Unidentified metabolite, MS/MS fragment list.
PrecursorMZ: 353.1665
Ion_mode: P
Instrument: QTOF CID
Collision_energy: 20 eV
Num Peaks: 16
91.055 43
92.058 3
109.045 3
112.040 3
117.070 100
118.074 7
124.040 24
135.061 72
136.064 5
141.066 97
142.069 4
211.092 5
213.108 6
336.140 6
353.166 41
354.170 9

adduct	[M+H]+
neutral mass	352.1587
precursor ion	C21H22FN2O2+
fragments	336.140 C21H19FNO2+; 213.108 C15H14F+; 211.092 C15H12F+; 141.066 C6H9N2O2+; 135.061 C9H8F+; 124.040 C6H6NO2+; 117.070 C9H9+; 112.040 C5H6NO2+
formula	C21H21FN2O2
smiles	NCc1cc(C(=O)NC(CCc2cccc(F)c2)c2ccccc2)co1
